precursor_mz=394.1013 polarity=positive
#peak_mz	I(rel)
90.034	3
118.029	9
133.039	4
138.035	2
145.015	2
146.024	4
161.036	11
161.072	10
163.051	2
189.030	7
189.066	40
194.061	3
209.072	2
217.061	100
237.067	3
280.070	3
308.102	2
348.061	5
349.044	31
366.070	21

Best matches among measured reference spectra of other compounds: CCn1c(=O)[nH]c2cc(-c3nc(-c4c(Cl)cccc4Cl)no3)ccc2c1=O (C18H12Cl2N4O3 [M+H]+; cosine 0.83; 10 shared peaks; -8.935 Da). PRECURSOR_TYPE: [M+H]+. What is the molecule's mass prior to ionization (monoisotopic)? 393.0936. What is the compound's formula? C18H14F3N3O4. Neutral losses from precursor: C2H4 (ethylene) to 366.070. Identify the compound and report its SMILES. CCn1c(=O)[nH]c2cc(C(=O)Nc3ccccc3OC(F)(F)F)ccc2c1=O. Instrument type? Bruker timsTOF Pro 2. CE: 40 eV. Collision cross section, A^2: 190.7.
